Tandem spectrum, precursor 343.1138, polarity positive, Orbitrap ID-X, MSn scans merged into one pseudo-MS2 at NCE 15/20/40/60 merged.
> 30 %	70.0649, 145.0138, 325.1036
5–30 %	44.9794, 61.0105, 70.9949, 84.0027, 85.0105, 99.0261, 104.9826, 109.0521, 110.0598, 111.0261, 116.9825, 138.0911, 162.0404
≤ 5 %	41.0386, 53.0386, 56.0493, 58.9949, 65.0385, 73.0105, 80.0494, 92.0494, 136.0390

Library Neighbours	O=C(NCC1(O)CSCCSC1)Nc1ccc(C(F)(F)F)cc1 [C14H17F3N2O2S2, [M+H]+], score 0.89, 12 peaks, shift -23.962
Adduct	[M+H]+
Neutral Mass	342.1072
Candidate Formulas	C18H18F4S (0.0 ppm), C15H22N2O3S2 (-1.9 ppm), C14H22Cl2F2N2O (-3.5 ppm), C17H17F3O4 (-4.0 ppm), C15H19FN2O4S (+4.6 ppm); 41 CHNOPSFCl formulas within 5 ppm
Formula	C15H22N2O3S2
Neutral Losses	H2O (water) to 325.1036
Smiles	C1SCCSCC1(O)CNC(=O)Nc1ccccc1OCC
